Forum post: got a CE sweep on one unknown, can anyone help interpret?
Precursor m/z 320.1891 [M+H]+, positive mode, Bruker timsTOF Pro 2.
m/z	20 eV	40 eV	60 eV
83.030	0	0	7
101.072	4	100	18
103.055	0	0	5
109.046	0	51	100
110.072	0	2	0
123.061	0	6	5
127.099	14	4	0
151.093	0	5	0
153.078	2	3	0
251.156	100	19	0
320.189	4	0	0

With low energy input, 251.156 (C14H20FN2O+) is the prominent product ion; with high energy input, 109.046 (C7H6F+) is.
1. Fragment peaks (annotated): 251.156 C14H20FN2O+; 127.099 C5H11N4+; 109.046 C7H6F+; 101.072 C4H9N2O+
2. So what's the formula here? C16H22FN5O
3. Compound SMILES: CC(Cn1cncn1)NC(=O)NCC(C)(C)c1ccc(F)cc1
